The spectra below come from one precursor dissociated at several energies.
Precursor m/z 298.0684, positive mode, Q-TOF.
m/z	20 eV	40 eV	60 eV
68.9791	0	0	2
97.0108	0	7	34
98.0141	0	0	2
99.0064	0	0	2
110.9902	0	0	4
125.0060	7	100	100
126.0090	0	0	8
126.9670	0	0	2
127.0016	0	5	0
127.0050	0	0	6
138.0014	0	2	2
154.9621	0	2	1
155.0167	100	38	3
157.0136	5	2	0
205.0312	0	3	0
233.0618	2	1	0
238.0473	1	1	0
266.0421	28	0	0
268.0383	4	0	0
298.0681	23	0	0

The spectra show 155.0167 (C7H7O2S+) as the strongest signal at low energy, with 125.0060 (C6H5OS+) taking its place at high energy.
- Which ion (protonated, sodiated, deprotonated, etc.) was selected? [M+H]+
- Provide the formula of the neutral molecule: C12H15N3O2S2
- Structure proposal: CCCc1nnc(SCc2ccsc2C(=O)OC)[nH]1
